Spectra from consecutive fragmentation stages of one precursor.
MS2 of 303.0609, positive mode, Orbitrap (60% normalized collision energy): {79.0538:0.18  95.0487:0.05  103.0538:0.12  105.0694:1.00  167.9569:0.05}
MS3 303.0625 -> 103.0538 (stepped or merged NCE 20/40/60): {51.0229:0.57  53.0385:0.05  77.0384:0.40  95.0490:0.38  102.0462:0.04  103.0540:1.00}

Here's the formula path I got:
C15H15N2OS2+ -(C7H8N2OS2)-> C8H7+
adduct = [M+H]+
formula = C15H14N2OS2
smiles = Cn1c(SCCc2ccccc2)nc2ccsc2c1=O
